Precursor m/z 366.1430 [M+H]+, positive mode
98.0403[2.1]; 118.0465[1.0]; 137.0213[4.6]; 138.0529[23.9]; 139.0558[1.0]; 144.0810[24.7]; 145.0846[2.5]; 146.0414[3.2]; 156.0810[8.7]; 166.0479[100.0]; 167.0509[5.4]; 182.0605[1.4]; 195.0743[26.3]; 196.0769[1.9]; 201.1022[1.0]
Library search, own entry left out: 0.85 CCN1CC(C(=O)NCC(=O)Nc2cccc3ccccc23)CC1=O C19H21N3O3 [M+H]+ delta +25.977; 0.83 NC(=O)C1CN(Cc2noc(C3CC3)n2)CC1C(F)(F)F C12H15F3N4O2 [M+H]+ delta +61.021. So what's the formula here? C18H18F3N3O2. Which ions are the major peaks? 195.0743 C7H10F3N2O+, 166.0479 C6H7F3NO+, 144.0810 C10H10N+. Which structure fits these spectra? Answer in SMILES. c1cccc2c(NC(=O)CNC(=O)C3CNCC3C(F)(F)F)cccc12. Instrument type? Bruker timsTOF Pro 2. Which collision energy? 40 eV. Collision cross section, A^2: 185.6.
